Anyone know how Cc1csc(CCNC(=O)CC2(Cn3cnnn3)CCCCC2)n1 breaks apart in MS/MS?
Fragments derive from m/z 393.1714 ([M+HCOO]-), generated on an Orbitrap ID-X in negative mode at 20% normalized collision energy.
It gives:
mz[44.9976]=39
mz[194.1288]=100
mz[319.1586]=24
mz[347.1647]=11
